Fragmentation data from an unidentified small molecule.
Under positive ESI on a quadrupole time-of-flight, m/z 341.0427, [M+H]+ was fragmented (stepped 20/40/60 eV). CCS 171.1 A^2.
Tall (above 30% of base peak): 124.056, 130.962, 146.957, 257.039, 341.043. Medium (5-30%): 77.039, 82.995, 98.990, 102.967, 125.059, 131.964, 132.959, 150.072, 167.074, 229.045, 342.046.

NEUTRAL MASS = 340.0352
PRECURSOR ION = C14H14FN2O3S2+
FORMULA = C14H13FN2O3S2
GROUPS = lactam; sulfonamide; benzene ring; thiophene; aryl fluoride
SMILES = O=C1C(NS(=O)(=O)c2cccs2)CCN1c1ccccc1F
